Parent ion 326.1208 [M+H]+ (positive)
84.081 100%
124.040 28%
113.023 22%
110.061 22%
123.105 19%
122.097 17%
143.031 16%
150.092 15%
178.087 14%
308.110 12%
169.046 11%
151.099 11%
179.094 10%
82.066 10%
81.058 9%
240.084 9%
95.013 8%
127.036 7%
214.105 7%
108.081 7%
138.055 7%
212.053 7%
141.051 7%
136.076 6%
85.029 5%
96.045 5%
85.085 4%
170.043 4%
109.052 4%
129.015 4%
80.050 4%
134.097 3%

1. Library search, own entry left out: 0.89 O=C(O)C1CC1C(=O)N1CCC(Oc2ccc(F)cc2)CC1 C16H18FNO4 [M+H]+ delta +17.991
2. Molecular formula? C16H17F2NO4
3. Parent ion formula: C16H18F2NO4+
4. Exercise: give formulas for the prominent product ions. 178.087 C10H12NO2+; 150.092 C9H12NO+; 143.031 C7H5F2O+; 124.040 C6H6NO2+; 123.105 C8H13N+; 122.097 C8H12N+; 113.023 C5H5O3+; 84.081 C5H10N+
5. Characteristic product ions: 84.081 = tetrahydropyridinium (piperidine type)
6. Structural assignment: O=C(O)C1CC1C(=O)N1CCC(Oc2ccc(F)cc2F)CC1
7. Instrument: Bruker timsTOF Pro 2
8. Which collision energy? 40 eV
9. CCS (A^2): 177.2
